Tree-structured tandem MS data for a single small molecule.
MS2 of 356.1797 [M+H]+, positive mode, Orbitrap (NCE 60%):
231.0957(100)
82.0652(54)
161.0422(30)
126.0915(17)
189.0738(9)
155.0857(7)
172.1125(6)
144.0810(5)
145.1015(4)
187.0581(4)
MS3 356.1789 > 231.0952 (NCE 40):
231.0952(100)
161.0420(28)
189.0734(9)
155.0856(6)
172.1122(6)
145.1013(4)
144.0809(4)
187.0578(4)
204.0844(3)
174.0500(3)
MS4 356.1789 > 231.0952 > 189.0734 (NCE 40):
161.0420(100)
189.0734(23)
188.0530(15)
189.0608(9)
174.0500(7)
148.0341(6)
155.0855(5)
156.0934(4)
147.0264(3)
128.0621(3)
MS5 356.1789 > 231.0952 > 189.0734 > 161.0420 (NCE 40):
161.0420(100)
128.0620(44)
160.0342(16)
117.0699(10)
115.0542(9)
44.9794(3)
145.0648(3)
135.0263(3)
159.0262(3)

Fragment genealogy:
C20H26N3OS+ -(C7H11NO)-> C13H15N2S+ -(CH2N2)-> C12H13S+ -(C2H4)-> C10H9S+
Molecular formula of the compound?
C20H25N3OS
Predicted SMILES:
C1CNCC1CCC(=O)Nc1nc(-c2ccc3c(c2)CCC3)c(C)s1
